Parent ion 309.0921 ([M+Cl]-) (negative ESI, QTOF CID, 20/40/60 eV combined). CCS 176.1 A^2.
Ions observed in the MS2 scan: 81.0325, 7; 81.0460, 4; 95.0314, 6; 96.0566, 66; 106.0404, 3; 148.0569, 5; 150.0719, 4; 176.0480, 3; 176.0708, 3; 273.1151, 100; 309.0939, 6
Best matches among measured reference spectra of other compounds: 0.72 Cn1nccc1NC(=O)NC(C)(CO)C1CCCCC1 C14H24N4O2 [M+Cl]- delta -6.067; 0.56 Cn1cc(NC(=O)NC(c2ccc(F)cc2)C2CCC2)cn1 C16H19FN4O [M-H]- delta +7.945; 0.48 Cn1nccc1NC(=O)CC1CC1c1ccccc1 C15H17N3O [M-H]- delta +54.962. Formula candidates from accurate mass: C10H20F2O6 (-0.4 ppm), C14H23FS2 (+0.6 ppm), C14H15FN4O (-1.1 ppm), C7H12F2N10 (+4.6 ppm), C8H20ClFN4O3 (+6.9 ppm); 21 CHNOPSFCl formulas within 10 ppm. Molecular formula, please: C14H15FN4O. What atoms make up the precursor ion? C14H15ClFN4O-. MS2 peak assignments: 273.1151 C14H14FN4O-; 150.0719 C9H9FN-; 148.0569 C9H7FN-; 96.0566 C4H6N3-; 95.0314 C6H4F-. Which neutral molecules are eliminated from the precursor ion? ClH (hydrogen chloride) to 273.1151. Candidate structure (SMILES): c1(C2CC2NC(=O)Nc2ccnn2C)ccc(F)cc1. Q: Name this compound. 3-[(1R,2S)-2-(4-fluorophenyl)cyclopropyl]-1-(1-methyl-1H-pyrazol-5-yl)urea.
